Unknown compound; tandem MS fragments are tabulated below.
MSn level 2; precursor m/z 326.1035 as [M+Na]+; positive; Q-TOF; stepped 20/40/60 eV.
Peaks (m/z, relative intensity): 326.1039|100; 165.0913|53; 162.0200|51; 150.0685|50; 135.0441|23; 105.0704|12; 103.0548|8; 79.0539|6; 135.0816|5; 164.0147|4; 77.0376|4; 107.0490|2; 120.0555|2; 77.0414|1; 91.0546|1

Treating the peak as [M+Na]+ leaves a neutral of 326.1035 - 22.9892 = 303.1143 Da.
10 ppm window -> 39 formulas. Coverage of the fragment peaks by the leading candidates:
C13H21NO5S +0.8 ppm, 100%
C14H17N5OS -3.6 ppm, 100%
C14H14FN5O2 +3.7 ppm, 100%
Spectrum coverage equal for C13H21NO5S and C14H17N5OS. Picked C13H21NO5S, +0.8 ppm, RDBE 4.
Peak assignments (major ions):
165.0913 C10H13O2+, loss of C3H8NNaO3S
162.0200 C3H9NNaO3S+, loss of C10H12O2
150.0685 C9H10O2+, loss of C4H11NNaO3S
135.0816 C9H11O+, loss of C4H10NNaO4S
135.0441 C8H7O2+, loss of C5H14NNaO3S
105.0704 C8H9+, loss of C5H12NNaO5S
103.0548 C8H7+, loss of C5H14NNaO5S
79.0539 C6H7+, loss of C7H14NNaO5S
77.0376 C6H5+, loss of C7H16NNaO5S; phenyl
Here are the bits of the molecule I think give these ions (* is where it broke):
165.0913 *C(C)c1cc(OC)ccc1OC
162.0200 *NS(=O)(=O)CCOC
135.0441 *c1cc(OC)ccc1OC
Name: N-[1-(2,5-dimethoxyphenyl)ethyl]-2-methoxyethane-1-sulfonamide; Formula: C13H21NO5S; SMILES: C(COC)S(=O)(=O)NC(C)c1cc(OC)ccc1OC
